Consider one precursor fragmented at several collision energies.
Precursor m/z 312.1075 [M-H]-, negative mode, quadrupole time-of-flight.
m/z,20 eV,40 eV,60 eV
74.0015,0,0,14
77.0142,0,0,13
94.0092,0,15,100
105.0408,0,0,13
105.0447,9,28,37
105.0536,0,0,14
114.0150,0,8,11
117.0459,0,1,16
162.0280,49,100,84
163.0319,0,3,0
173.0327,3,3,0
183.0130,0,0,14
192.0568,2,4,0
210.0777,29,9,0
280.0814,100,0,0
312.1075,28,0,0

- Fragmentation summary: 280.0814 C12H9F3N5-; 210.0777 C11H8N5-; 162.0280 C5H3F3N3-; 117.0459 C7H5N2-; 114.0150 C5H2F2N-; 105.0447 C6H5N2-; 77.0142 C4HN2-
- Based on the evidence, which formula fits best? C13H14F3N5O
- Any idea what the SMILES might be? COC1CC(c2ncc[nH]2)N(c2ccc(C(F)(F)F)nn2)C1
